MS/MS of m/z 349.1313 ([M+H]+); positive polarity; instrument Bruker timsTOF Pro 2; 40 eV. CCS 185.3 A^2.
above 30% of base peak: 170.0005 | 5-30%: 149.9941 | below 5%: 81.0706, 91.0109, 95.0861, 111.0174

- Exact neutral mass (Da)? 348.1232
- what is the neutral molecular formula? C14H19F3N4OS
- What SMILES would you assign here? O=C(Nc1nnc(C(F)(F)F)s1)NC1CCC2CCCCC2C1
- Putative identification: 1-(decahydronaphthalen-2-yl)-3-[5-(trifluoromethyl)-1,3,4-thiadiazol-2-yl]urea
